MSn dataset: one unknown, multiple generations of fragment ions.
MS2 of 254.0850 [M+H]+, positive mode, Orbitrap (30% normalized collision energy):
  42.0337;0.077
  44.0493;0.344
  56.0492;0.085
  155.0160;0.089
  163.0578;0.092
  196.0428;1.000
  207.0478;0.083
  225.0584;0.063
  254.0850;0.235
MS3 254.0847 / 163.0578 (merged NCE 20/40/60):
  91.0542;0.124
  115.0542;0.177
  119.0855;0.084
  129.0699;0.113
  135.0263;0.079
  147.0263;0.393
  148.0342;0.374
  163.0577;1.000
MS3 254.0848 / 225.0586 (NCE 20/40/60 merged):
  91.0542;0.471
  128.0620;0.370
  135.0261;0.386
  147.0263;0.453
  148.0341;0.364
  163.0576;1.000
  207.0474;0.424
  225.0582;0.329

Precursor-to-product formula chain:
C12H16NO3S+, minus C2H5NO3 gives C10H11S+
C12H16NO3S+, minus CH3N gives C11H13O3S+
1. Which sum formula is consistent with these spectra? C12H15NO3S
2. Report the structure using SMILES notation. O=C(O)c1cc2c(s1)CCOC21CCNCC1
